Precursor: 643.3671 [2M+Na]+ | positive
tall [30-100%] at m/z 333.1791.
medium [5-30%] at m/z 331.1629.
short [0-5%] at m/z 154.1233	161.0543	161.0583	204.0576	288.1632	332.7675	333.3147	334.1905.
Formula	C16H26N2O4
Smiles	CCC1(C)CN(C(=O)NC(COC)c2ccc(C)o2)CCO1
Instrument	Bruker timsTOF Pro 2
Collision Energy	60 eV
Ccs	259.1
